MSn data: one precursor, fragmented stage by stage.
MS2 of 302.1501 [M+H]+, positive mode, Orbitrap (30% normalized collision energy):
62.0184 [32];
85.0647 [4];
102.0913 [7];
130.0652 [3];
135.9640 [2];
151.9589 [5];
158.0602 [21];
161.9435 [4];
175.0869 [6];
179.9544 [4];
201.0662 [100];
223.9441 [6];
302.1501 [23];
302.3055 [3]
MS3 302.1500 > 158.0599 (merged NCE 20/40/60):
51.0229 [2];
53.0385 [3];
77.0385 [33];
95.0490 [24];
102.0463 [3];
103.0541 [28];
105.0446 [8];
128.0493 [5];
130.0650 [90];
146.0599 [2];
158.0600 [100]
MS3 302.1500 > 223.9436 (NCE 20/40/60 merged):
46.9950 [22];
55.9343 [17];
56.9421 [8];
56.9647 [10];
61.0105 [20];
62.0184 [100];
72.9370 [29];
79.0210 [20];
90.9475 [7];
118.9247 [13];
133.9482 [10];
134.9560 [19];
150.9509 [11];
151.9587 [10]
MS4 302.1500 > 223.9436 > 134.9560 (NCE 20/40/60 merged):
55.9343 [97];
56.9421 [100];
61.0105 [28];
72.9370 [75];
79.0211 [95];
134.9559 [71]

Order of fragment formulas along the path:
C16H20N3O3+ -(C6H12N2O2)-> C10H8NO+
{"formula": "C16H19N3O3", "smiles": "O=C(NCc1cccnc1-c1ccco1)NC1CCOCC1"}
